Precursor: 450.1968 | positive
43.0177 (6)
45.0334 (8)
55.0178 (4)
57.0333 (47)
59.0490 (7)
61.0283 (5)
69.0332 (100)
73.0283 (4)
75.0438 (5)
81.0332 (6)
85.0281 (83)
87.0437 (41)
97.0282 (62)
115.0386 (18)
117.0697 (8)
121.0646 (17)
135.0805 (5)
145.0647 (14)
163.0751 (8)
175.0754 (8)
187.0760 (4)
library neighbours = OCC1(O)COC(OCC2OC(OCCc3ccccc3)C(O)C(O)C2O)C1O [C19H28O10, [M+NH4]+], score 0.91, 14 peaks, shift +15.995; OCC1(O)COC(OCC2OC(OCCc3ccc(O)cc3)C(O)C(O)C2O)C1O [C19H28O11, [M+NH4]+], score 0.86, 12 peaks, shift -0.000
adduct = [M+NH4]+
candidate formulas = C19H28O11 (-0.4 ppm), C20H33Cl2F3S (-0.5 ppm), C22H18F2N8 (+1.7 ppm); 92 CHNOPSFCl formulas within 5 ppm
formula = C19H28O11
rdbe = 6
np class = Shikimates and Phenylpropanoids > Phenylethanoids (C6-C2) > Phenylethanoids
smiles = OCC1OC(OCCc2ccc(O)cc2)C(OC2OCC(O)(CO)C2O)C(O)C1O
name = Darendoside A
main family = Lamiaceae
instrument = Orbitrap ID-X
collision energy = 60% (normalized)
